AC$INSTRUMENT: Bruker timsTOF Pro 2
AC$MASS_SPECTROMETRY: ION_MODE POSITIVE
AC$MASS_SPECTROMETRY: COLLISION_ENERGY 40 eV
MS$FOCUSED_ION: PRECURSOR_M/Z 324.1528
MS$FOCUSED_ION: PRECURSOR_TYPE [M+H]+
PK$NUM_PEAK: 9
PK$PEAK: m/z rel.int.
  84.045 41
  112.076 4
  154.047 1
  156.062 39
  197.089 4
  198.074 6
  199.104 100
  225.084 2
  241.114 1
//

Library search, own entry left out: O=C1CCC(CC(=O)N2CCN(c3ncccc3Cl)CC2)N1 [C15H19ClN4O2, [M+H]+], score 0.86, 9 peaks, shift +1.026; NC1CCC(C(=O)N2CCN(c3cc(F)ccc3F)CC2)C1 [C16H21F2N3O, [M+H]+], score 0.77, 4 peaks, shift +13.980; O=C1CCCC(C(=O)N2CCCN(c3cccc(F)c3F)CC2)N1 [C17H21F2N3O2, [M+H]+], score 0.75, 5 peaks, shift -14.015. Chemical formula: C16H19F2N3O2. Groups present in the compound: amide; lactam; aniline nitrogen; benzene ring; piperazine; aryl fluoride. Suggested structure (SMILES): O=C1CCC(CC(=O)N2CCN(c3cccc(F)c3F)CC2)N1. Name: 5-{2-[4-(2,3-difluorophenyl)piperazin-1-yl]-2-oxoethyl}pyrrolidin-2-one.
